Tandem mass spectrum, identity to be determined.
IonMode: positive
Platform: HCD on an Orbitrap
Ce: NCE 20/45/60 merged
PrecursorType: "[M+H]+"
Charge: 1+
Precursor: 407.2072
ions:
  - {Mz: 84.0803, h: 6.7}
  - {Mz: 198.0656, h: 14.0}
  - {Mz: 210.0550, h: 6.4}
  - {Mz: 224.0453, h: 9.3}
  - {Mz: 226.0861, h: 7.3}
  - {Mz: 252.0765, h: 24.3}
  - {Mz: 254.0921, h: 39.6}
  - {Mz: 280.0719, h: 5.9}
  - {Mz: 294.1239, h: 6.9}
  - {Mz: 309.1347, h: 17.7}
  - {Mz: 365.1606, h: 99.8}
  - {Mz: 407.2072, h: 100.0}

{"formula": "C23H26N4O3", "smiles": "CC1CCN(C(=O)c2cc(-c3ccc4c(c3)OCCO4)nc3c2cnn3C(C)C)C1"}
